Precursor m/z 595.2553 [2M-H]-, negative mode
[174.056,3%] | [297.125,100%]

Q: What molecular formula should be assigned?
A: C17H18N2O3
Q: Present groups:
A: amide, phenol, benzene ring
Q: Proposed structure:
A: CC(=O)Nc1ccc(CC(=O)Nc2ccc(C)cc2O)cc1
Q: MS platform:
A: Bruker timsTOF Pro 2
Q: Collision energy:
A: 20 eV
Q: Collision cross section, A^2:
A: 229.6
